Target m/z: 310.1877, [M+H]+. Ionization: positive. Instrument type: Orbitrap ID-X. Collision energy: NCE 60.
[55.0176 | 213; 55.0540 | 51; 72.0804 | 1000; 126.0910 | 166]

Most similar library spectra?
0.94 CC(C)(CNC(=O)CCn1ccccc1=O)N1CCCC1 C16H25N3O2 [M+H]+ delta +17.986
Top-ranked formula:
C14H23N5O3
Identify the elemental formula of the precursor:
C14H24N5O3+
Identify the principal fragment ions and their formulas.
126.0910 C7H12NO+; 72.0804 C4H10N+; 55.0540 C4H7+; 55.0176 C3H3O+
Structure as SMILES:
CC(C)(CNC(=O)CCn1cc([N+](=O)[O-])cn1)N1CCCC1
